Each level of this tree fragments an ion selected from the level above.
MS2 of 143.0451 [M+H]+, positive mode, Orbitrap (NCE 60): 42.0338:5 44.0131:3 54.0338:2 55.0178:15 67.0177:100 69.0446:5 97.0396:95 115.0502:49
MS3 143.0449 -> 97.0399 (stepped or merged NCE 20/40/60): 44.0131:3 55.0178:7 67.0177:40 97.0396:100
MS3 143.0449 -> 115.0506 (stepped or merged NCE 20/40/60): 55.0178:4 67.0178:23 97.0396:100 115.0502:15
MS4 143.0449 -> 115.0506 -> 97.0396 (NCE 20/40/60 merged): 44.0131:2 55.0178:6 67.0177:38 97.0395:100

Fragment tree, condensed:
C5H7N2O3+ -(CH2O2)-> C4H5N2O+
C5H7N2O3+ -(CO)-> C4H7N2O2+ -(H2O)-> C4H5N2O+
Formula: C5H6N2O3
Smiles: O=C(O)CC1=NNC(=O)C1
Name: 2-(5-oxo-4,5-dihydro-1H-pyrazol-3-yl)acetic acid
